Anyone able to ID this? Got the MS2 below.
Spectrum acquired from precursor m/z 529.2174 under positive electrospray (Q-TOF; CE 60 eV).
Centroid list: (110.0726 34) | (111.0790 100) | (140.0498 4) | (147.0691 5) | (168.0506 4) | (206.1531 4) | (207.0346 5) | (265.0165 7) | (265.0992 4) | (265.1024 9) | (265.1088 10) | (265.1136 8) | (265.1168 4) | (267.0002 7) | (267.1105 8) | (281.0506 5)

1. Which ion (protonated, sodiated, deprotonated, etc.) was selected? [2M+H]+
2. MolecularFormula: C12H16N4OS
3. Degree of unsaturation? 7
4. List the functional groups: thiazole
5. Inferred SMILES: Cc1nnc(Cn2c3c(sc2=O)CCCC3)n1C
